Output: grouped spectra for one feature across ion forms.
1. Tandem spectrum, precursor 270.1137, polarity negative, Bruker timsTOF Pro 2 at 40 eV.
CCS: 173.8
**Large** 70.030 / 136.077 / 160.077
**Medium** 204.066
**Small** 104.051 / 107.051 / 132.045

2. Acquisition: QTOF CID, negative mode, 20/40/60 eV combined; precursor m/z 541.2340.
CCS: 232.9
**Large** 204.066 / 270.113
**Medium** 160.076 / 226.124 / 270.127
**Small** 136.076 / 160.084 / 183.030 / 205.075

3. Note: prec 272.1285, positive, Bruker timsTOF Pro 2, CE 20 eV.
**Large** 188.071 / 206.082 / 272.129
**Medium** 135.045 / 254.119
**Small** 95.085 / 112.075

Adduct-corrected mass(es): 271.1210 from 270.1137 as [M-H]-; 271.1206 from 541.2340 as [2M-H]-; 271.1212 from 272.1285 as [M+H]+.
{"formula": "C16H17NO3", "fragments": "from the [M+H]+ precursor, 254.119 C16H16NO2+; 206.082 C11H12NO3+; 188.071 C11H10NO2+; 135.045 C8H7O2+", "smiles": "O=C(O)c1cccc(CNC(=O)C2CC3C=CC2C3)c1", "name": "3-[({bicyclo[2.2.1]hept-5-en-2-yl}formamido)methyl]benzoic acid"}
